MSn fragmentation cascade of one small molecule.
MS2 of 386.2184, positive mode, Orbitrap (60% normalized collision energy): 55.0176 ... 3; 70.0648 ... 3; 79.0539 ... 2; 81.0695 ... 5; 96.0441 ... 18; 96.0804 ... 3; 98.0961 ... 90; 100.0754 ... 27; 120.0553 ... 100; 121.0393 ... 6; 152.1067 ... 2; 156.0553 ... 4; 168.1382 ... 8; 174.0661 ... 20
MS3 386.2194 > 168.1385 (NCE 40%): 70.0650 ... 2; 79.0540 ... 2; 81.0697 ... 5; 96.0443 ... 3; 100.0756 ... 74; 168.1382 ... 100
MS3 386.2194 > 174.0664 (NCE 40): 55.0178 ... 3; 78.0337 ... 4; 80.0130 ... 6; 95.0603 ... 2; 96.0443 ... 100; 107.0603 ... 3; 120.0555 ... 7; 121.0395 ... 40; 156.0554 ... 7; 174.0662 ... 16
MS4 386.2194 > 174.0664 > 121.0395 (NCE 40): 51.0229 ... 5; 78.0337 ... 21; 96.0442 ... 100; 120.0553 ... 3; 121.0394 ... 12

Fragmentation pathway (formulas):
C20H28N5O3+ -(C10H10N4O2)-> C10H18NO+
C20H28N5O3+ -(C11H20N2O2)-> C9H8N3O+ -(C3H3N)-> C6H5N2O+
Question: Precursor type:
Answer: [M+H]+
Question: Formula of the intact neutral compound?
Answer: C20H27N5O3
Question: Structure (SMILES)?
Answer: O=C(CCc1nc(-c2ccccn2)no1)N1CCC(CN2CCOCC2)CC1
